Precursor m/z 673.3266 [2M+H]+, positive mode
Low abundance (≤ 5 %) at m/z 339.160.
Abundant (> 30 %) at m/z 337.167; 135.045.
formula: C19H20N4O2
fragments: 337.167 C19H21N4O2+; 135.045 C8H7O2+
smiles: c1(OC)cccc(C(=O)N2CCCN(c3ccc(C#N)nc3)CC2)c1
name: 5-[4-(3-methoxybenzoyl)-1,4-diazepan-1-yl]pyridine-2-carbonitrile
instrument: Bruker timsTOF Pro 2
collision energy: 40 eV
ccs: 246.8
